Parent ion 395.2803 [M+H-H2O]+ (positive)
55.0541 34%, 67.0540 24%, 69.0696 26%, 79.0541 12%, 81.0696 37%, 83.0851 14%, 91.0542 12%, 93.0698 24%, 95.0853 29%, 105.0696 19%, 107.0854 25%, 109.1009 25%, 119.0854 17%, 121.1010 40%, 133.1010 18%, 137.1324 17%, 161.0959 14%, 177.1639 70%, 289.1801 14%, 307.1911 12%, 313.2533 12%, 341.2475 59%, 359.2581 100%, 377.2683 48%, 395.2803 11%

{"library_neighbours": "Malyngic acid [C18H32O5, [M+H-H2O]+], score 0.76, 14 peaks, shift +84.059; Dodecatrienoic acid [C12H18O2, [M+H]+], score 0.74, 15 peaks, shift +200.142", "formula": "C23H40O6", "fragments": "377.2683 C23H37O4+, 359.2581 C23H35O3+, 341.2475 C23H33O2+, 177.1639 C13H21+, 121.1010 C9H13+, 95.0853 C7H11+, 81.0696 C6H9+, 55.0541 C4H7+", "neutral_losses": "H2O (water) to 377.2683, H4O2 (two waters) to 359.2581", "smiles": "CC(=CC(C)CC(CO)CC(C)CC(C)C(C)O)C=C(CC(C)C(=O)O)C(=O)O", "name": "(2Z)-2-[(E)-11-hydroxy-6-(hydroxymethyl)-2,4,8,10-tetramethyldodec-2-enylidene]-4-methylpentanedioic acid", "instrument": "Orbitrap ID-X, MSn scans merged into one pseudo-MS2", "collision_energy": "merged NCE 15/20/40/60"}
